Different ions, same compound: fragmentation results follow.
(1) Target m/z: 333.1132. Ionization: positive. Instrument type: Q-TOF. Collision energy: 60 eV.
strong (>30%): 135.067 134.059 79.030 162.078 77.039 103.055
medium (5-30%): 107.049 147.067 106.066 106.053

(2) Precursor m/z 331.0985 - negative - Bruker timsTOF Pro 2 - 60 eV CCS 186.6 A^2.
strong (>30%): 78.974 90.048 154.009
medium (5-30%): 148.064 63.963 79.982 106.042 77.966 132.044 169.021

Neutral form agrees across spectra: 332.1059 from 333.1132 as [M+H]+; 332.1058 from 331.0985 as [M-H]-.
Question: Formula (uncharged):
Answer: C14H16N6O2S
Question: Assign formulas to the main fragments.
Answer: from the [M+H]+ precursor, 162.078 C7H8N5+, 147.067 C7H7N4+, 135.067 C6H7N4+, 103.055 C8H7+, 77.039 C6H5+
Question: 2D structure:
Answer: c1(NCCc2ccc(S(N)(=O)=O)cc2)ccc2nc(C)nn2n1
Question: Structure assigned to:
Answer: 4-[2-({2-methyl-[1,2,4]triazolo[1,5-b]pyridazin-6-yl}amino)ethyl]benzene-1-sulfonamide
